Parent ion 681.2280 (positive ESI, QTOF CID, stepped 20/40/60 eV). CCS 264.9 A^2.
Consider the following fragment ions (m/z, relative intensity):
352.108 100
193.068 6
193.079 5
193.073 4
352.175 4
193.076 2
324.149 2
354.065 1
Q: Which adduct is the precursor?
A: [2M+Na]+
Q: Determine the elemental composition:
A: C17H19N3O2S
Q: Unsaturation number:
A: 10
Q: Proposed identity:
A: 2-(1,2-benzoxazol-3-yl)-N-[2-(4-ethyl-5-methyl-1,3-thiazol-2-yl)ethyl]acetamide
Q: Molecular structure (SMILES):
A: CCc1nc(CCNC(=O)Cc2noc3ccccc23)sc1C
